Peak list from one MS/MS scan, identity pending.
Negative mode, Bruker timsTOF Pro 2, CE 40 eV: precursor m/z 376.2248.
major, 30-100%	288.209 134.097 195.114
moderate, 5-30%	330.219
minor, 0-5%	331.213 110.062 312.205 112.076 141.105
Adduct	[M+HCOO]-
Formula	C19H29N3O2
Smiles	CC(=O)NC(CC1CCC1)C(=O)NCC(C)(C)c1ncccc1C
